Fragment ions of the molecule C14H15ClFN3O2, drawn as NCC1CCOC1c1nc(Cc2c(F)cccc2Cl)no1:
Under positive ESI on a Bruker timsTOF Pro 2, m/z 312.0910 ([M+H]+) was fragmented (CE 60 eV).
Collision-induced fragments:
71.049 (73)[C4H7O+] 83.029 (56) 107.029 (226)[C7H4F+] 108.037 (152)[C7H5F+] 135.049 (51) 143.006 (999)[C7H5ClF+] 169.009 (83)
Ion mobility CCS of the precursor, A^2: 165.6
